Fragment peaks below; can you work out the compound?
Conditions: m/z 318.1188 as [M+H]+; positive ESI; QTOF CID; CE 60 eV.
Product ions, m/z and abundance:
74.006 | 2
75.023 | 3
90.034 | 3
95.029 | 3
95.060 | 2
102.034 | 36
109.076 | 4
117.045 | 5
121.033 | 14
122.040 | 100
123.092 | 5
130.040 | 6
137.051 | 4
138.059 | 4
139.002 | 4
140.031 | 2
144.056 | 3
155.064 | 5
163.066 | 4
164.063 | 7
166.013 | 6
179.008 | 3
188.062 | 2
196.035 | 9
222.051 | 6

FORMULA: C15H16FN5S
SMILES: Cc1cc(C)n(CCSc2nnc(-c3ccccc3F)[nH]2)n1
